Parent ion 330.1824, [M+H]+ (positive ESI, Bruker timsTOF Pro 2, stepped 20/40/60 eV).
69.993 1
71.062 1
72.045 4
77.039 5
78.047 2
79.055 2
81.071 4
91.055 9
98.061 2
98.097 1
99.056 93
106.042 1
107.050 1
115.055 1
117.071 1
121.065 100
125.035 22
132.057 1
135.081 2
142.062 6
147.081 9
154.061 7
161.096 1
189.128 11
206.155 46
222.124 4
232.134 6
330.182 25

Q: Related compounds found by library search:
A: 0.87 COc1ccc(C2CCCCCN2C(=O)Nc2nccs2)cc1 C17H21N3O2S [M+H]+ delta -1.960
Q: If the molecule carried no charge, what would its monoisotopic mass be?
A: 329.1739
Q: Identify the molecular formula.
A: C18H23N3O3
Q: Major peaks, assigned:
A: 206.155 C13H20NO+, 189.128 C13H17O+, 154.061 C6H8N3O2+, 147.081 C10H11O+, 125.035 C5H5N2O2+, 121.065 C8H9O+, 99.056 C4H7N2O+, 91.055 C7H7+
Q: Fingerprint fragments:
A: 91.055 = benzyl/tropylium, 77.039 = phenyl
Q: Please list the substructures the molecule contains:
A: methoxy; urea; benzene ring
Q: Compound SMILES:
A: COc1ccc(C2CCCCCN2C(=O)Nc2cc(C)on2)cc1
Q: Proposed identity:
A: 2-(4-methoxyphenyl)-N-(5-methyl-1,2-oxazol-3-yl)azepane-1-carboxamide
